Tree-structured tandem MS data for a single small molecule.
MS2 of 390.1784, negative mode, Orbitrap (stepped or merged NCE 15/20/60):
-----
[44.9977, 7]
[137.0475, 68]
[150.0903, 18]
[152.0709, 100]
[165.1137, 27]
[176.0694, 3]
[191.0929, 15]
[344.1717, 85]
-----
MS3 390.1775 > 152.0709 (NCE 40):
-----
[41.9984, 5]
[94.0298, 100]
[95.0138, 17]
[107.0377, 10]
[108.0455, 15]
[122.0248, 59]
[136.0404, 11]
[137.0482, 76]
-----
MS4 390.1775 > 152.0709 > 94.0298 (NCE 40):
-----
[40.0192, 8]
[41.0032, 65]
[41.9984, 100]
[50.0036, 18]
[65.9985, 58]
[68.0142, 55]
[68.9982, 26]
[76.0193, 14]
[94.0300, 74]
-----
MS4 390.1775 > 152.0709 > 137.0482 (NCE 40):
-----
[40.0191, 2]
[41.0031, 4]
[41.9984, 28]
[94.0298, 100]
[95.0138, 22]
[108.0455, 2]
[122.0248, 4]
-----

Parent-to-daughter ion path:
C18H24N5O5- -(C10H14N4O3)-> C8H10NO2- -(C3H6O)-> C5H4NO-
C18H24N5O5- -(C10H14N4O3)-> C8H10NO2- -(CH3)-> C7H7NO2-
Adduct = [M+HCOO]-
Formula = C17H23N5O3
Smiles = COc1cc(NC(=O)Nc2c(C)nc(N(C)C)nc2C)cc(OC)c1
